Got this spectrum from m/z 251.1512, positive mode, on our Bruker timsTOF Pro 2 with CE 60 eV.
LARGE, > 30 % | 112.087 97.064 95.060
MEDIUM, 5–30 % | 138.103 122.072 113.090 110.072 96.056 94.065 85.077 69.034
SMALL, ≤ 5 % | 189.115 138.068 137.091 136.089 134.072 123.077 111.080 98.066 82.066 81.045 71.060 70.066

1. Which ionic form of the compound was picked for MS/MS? [M+H]+
2. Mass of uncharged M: 250.1430
3. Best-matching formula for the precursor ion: C12H19N4O2+
4. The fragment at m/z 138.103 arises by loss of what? C5H7NO2
5. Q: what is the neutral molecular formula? C12H18N4O2
6. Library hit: (2S,4S)-N-(1,5-dimethyl-1H-pyrazol-3-yl)-4-methyl-6-oxopiperidine-2-carboxamide
7. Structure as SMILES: Cc1cc(NC(=O)C2CC(C)CC(=O)N2)nn1C
